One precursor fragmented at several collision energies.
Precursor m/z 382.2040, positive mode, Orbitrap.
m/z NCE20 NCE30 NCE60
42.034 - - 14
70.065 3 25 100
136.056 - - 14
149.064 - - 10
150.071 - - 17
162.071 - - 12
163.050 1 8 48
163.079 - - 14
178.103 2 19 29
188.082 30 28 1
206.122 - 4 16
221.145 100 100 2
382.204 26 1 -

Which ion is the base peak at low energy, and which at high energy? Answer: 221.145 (C13H18FN2+) and 70.065 (C4H8N+), respectively.
Question: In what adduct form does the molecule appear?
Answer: [M+H]+
Question: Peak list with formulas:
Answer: 221.145 C13H18FN2+; 206.122 C12H15FN2+; 188.082 C10H10N3O+; 178.103 C11H13FN+; 163.079 C10H10FN+; 162.071 C10H9FN+; 150.071 C9H9FN+; 136.056 C8H7FN+
Question: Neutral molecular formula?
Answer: C21H24FN5O
Question: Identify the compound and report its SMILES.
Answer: C(C)(NC(=O)c1cn2ccccc2n1)c1cc(F)ccc1N1CCN(C)CC1
